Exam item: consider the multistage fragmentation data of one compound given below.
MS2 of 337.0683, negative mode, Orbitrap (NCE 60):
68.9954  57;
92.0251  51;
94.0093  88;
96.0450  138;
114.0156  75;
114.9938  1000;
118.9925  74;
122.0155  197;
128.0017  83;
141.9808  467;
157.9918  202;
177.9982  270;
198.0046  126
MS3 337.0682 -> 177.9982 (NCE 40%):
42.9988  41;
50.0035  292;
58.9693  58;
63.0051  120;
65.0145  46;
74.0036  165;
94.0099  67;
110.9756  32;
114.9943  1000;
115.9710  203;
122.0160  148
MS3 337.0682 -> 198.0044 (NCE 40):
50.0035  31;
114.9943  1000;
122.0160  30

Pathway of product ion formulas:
C12H13ClF3N4O2- -(C7H10FNO2)-> C5H3ClF2N3-
C12H13ClF3N4O2- -(C7H9NO2)-> C5H4ClF3N3-
{"adduct": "[M-H]-", "formula": "C12H14ClF3N4O2", "smiles": "O=C(CC1CCCC(=O)N1)Nc1nn(CC(F)(F)F)cc1Cl"}
